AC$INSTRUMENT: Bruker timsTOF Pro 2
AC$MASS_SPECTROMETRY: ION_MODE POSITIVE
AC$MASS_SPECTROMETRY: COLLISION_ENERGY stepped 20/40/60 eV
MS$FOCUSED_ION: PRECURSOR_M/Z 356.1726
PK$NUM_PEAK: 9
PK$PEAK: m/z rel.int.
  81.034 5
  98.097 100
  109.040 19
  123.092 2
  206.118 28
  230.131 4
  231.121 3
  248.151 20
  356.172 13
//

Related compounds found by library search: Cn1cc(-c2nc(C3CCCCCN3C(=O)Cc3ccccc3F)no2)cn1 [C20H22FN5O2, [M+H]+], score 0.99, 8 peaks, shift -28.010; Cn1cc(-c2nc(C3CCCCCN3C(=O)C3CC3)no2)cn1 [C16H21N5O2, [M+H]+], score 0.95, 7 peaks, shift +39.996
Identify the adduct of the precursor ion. [M+H]+
Which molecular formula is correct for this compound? C18H21N5O3
Annotated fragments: 248.151 C12H18N5O+; 206.118 C12H16NO2+; 109.040 C5H5N2O+; 98.097 C6H12N+; 81.034 C5H5O+
In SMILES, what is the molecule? Cn1cc(-c2nc(C3CCCCCN3C(=O)Cc3ccoc3)no2)cn1
